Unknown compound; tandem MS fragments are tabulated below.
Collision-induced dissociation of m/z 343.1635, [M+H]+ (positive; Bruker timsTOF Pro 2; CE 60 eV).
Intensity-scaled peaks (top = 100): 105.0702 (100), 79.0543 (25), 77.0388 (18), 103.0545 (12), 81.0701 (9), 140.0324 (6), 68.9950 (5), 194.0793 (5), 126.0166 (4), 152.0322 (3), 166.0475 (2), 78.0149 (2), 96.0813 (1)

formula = C17H21F3N2O2
smiles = Cc1ccc(CC(=O)NCC2CCN(C(=O)C(F)(F)F)CC2)cc1
